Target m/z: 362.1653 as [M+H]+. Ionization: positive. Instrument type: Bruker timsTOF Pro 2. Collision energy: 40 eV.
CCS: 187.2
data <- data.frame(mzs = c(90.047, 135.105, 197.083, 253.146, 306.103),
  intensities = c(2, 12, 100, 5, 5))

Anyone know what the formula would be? C17H23N5O2S
Which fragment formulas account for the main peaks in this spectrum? 306.103 C13H16N5O2S+, 135.105 C9H13N+
Structure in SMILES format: CN(C)Cc1ccc(S(=O)(=O)Nc2nn(C(C)(C)C)cc2C#N)cc1
